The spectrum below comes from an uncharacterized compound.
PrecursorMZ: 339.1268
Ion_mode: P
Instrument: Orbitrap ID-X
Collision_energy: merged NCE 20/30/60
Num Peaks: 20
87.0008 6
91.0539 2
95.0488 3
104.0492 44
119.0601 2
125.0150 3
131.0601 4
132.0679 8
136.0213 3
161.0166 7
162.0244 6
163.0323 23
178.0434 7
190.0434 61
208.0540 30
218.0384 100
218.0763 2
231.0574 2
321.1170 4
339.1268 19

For [M+H]+ the neutral molecule weighs 339.1268 - 1.0073 = 338.1195.
Of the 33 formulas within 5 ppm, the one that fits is C18H18N4OS (-1.8 ppm, RDBE 12).
Peak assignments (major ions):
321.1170 C18H17N4S+, loss of water (H2O)
218.0384 C10H8N3OS+, loss of C8H11N
190.0434 C9H8N3S+, loss of C9H11NO
178.0434 C8H8N3S+, loss of C10H11NO
161.0166 C8H5N2S+, loss of C10H14N2O
136.0213 C7H6NS+, loss of C11H13N3O
104.0492 C7H6N+, loss of C11H13N3OS
For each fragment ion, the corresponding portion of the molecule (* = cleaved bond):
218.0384 *C(=O)CSc1ncnn1-c1ccccc1
190.0434 *CSc1ncnn1-c1ccccc1
178.0434 *Sc1ncnn1-c1ccccc1
104.0492 *Cc1cccc(N*)c1
ID: CCc1cccc(NC(=O)CSc2ncnn2-c2ccccc2)c1  FORMULA: C18H18N4OS
